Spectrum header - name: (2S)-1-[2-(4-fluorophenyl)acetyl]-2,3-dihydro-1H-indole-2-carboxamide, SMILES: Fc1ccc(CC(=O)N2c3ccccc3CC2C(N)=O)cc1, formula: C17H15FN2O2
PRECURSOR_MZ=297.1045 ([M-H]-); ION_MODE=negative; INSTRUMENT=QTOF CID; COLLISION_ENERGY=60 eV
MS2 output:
(115.018,6);
(116.050,100);
(135.025,85);
(141.045,11);
(144.045,11)
CCS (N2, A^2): 168.8
